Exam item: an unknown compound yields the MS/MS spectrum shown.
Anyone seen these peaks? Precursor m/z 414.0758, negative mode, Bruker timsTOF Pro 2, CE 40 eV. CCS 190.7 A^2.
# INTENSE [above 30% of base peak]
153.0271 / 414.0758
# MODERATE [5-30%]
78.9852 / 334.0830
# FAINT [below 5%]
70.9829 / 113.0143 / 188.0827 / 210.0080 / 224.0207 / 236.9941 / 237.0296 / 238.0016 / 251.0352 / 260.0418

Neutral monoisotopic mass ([M-H]-): 414.0758 + 1.0073 = 415.0831 Da
A 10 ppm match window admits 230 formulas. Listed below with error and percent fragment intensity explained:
C14H18ClN7O4S +0.3 ppm, 100%
C13H18N7O5PS +0.7 ppm, 100%
C17H19F2N3O3S2 -1.2 ppm, 100%
C20H18FN3O2S2 +1.5 ppm, 100%
On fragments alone C17H19F2N3O3S2 and C14H18ClN7O4S are a draw. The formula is C17H19F2N3O3S2 (-1.2 ppm, RDBE 9).
Fragment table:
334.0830 C16H14F2N3OS-, loss of CH4O2S
78.9852 CH3O2S-, loss of C16H15F2N3OS
Candidate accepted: CS(=O)(=O)CC1CCN(C(=O)c2csc(Nc3cc(F)cc(F)c3)n2)CC1, C17H19F2N3O3S2.
